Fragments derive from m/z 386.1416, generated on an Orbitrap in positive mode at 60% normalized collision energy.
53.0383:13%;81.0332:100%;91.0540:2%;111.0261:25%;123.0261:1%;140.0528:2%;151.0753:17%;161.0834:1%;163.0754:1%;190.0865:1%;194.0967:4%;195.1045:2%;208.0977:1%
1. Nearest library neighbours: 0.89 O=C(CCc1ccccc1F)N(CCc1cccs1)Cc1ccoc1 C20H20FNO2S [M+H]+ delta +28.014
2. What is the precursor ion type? [M+H]+
3. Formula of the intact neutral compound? C21H23NO4S
4. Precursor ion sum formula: C21H24NO4S+
5. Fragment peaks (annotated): 151.0753 C9H11O2+; 111.0261 C6H7S+; 81.0332 C5H5O+
6. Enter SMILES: COc1ccc(CC(=O)N(CCc2cccs2)Cc2ccco2)cc1OC
